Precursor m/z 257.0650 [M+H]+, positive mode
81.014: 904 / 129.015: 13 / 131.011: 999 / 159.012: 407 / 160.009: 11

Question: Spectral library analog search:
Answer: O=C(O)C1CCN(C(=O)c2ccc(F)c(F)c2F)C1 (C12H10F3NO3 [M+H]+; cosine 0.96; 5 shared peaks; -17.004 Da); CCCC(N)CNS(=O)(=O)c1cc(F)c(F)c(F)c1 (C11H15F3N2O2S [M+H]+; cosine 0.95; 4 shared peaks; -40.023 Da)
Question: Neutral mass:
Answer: 256.0572
Question: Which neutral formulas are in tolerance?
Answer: C9H14F2O4S (-1.4 ppm), C10H7F3N4O (+2.1 ppm), C11H12O7 (-2.3 ppm), C6H14FN4O2PS (+7.1 ppm); 25 CHNOPSFCl formulas within 10 ppm
Question: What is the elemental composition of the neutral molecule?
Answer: C10H7F3N4O
Question: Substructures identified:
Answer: amide; benzene ring; aryl fluoride
Question: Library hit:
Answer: 2,3,6-trifluoro-N-(5-methyl-1H-1,2,4-triazol-3-yl)benzamide
Question: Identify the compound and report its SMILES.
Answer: Cc1nc(NC(=O)c2c(F)ccc(F)c2F)n[nH]1
Question: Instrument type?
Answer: Bruker timsTOF Pro 2
Question: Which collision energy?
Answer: 60 eV
Question: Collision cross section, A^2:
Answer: 150.9
